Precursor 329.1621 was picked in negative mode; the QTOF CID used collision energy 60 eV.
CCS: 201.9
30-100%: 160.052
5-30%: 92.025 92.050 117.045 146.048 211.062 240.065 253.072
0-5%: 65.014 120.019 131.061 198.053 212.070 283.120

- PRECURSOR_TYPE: [M-H]-
- Neutral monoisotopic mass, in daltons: 330.1692
- Deduce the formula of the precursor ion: C17H21N4O3-
- Major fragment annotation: 253.072 C13H9N4O2-; 211.062 C11H7N4O-; 160.052 C8H6N3O-
- Molecular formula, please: C17H22N4O3
- Rings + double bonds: 9
- Putative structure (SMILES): CCCCc1nc(NC(=O)c2cncc(C)c2)c(C(=O)OCC)[nH]1
